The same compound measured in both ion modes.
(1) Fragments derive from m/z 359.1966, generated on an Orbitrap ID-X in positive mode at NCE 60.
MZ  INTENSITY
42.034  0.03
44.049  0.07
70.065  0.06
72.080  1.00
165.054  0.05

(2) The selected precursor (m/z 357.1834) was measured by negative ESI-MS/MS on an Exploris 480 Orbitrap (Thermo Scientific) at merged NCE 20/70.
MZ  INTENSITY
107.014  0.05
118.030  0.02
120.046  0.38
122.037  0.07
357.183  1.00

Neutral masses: 358.1893 from 359.1966 as [M+H]+, 358.1907 from 357.1834 as [M-H]-.
formula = C20H26N2O4
fragments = from the [M+H]+ precursor, 165.054 C9H9O3+, 72.080 C4H10N+, 70.065 C4H8N+, 44.049 C2H6N+, 42.034 C2H4N+
name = Itopride
smiles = COc1ccc(C(=O)NCc2ccc(OCCN(C)C)cc2)cc1OC
